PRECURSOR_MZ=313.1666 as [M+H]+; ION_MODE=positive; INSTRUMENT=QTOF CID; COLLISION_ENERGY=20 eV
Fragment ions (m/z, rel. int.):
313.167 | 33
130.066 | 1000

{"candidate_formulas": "C8H22FN8O2P (+1.9 ppm), C17H20N4O2 (+2.2 ppm), C14H26F2O3S (+7.2 ppm); 31 CHNOPSFCl formulas within 10 ppm", "formula": "C17H20N4O2", "smiles": "Cc1noc(C2CCC(CNCc3cccc4[nH]ccc34)O2)n1"}
